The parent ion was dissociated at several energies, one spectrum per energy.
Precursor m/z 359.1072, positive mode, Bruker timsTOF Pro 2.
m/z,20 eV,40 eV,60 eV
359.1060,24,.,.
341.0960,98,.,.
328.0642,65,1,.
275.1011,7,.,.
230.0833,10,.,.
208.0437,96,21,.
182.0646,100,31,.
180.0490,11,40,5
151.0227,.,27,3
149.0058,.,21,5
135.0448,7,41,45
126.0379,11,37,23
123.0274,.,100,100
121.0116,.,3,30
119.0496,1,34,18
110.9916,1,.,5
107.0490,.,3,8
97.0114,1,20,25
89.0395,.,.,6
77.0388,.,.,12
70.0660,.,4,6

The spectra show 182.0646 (C9H12NOS+) as the strongest signal at low energy, with 123.0274 (C7H7S+) taking its place at high energy.
1. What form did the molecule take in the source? [M+H]+
2. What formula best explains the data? C18H18N2O4S
3. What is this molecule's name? 3-({[1-methyl-5-oxo-2-(thiophen-2-yl)pyrrolidin-3-yl]formamido}methyl)benzoic acid
4. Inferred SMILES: CN1C(=O)CC(C(=O)NCc2cccc(C(=O)O)c2)C1c1cccs1
